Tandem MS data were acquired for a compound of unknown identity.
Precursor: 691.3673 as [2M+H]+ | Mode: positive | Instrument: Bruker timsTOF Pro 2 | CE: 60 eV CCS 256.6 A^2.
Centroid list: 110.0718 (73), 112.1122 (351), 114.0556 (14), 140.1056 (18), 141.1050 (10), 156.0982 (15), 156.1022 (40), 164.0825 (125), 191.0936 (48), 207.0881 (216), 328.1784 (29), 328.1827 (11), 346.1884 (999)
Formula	C17H23N5O3
Smiles	CCCC12CCCN1C(=O)N(C1CCN(c3cnn(C)c3)C1=O)C2=O
